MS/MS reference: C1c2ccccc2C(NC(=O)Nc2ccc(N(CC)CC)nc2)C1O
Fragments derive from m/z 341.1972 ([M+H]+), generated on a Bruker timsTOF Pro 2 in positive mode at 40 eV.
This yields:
below 5%: 122.0715 190.0980
5-30%: 148.0510 163.0741 136.0512 135.0429
above 30% of base peak: 192.1138 164.0823
